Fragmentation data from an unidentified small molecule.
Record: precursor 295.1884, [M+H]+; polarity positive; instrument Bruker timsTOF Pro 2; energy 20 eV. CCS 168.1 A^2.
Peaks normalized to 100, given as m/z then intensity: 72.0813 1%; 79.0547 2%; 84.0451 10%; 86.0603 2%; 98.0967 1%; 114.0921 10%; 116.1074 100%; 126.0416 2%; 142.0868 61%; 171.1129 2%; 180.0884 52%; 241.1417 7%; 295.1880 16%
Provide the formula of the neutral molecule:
C13H22N6O2
SMILES:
n1(CC2CC2)nnnc1CNC(=O)N1CCCOC(C)C1
